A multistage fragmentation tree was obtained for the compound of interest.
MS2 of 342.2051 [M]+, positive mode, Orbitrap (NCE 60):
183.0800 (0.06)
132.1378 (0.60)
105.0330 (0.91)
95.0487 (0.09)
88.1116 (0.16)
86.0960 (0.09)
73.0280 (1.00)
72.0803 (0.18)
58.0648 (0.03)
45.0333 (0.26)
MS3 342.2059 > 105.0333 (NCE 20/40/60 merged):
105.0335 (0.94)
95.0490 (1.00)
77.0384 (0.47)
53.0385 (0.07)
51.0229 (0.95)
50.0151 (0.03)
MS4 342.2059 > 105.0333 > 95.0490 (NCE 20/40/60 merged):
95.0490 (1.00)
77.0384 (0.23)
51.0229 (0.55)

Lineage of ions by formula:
C21H28NO3+ -(C14H23NO2)-> C7H5O+
Question: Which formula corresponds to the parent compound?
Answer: C21H28NO3+
Question: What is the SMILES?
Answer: CC[N+](C)(CC)CCOC(=O)C(O)(c1ccccc1)c1ccccc1
Question: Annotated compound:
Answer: Methylbenactyzium
